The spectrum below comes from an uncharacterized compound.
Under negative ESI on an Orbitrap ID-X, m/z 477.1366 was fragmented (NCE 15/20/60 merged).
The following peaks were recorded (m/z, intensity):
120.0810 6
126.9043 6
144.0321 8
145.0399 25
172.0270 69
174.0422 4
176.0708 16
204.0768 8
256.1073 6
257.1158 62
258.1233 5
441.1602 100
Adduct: [M+Cl]-
Neutral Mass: 442.1675
Precursor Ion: C22H26ClN4O4S-
Fragments: 441.1602 C22H25N4O4S-
Neutral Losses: ClH (hydrogen chloride) to 441.1602
Formula: C22H26N4O4S
Rdbe: 12
Groups: amide, aniline nitrogen, sulfonamide, benzene ring, piperidine, furan, pyrazole
Name: N,2-DIMETHYL-N-(4-METHYLPHENYL)-5-[4-(PIPERIDINE-1-CARBONYL)-1H-PYRAZOL-5-YL]FURAN-3-SULFONAMIDE
Smiles: Cc1ccc(N(C)S(=O)(=O)c2cc(-c3[nH]ncc3C(=O)N3CCCCC3)oc2C)cc1
